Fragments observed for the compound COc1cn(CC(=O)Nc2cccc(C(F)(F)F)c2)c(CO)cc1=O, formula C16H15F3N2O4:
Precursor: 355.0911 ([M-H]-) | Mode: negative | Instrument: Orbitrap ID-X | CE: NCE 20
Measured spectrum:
	355.0904, 0.060 C16H14F3N2O4-
	194.0448, 1.000 C9H8NO4-
	160.0370, 0.051 C7H5F3N-
	138.0553, 0.046 C7H8NO2-
	124.0396, 0.076 C6H6NO2-
